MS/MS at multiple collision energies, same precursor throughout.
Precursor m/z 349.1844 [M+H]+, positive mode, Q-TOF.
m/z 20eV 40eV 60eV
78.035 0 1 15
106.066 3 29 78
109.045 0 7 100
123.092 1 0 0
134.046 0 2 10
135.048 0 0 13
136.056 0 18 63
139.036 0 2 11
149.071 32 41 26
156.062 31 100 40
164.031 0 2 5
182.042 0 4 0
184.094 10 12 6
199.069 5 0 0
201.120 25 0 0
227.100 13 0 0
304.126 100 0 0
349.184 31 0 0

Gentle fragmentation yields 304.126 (C16H16F2N3O+) as the main ion, while stronger fragmentation makes 109.045 (C7H6F+) the main ion.
Neutral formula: C18H22F2N4O
Translate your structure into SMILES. CC(NC(=O)NCC(c1c(F)cccc1F)N(C)C)c1cccnc1
